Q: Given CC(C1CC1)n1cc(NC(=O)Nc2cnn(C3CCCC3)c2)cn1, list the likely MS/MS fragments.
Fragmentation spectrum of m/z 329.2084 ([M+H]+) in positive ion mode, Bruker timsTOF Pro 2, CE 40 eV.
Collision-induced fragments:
Abundant (above 30% of base peak): 84.0562, 110.0353, 193.0836
Less abundant (5-30%): 69.0706, 178.0980
Low abundance (below 5%): 82.0403, 122.0355, 135.0925, 150.1033, 152.1187, 261.1463
